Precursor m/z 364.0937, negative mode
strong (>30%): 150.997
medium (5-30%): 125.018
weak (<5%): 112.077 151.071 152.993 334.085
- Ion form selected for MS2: [M-H]-
- Based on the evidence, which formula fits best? C14H18F3N3O3S
- Give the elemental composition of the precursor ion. C14H17F3N3O3S-
- Which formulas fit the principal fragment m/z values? 150.997 C6H3N2OS-; 125.018 C5H5N2S-
- Which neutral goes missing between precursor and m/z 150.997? C8H14F3NO2
- Detected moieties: urea, morpholine, thiazole, trifluoromethyl
- Predicted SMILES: CC1(C)CN(C(=O)Nc2nc3c(s2)COCC3)CC(C(F)(F)F)O1
- MS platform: Bruker timsTOF Pro 2
- Energy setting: 40 eV
- CCS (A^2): 185.0
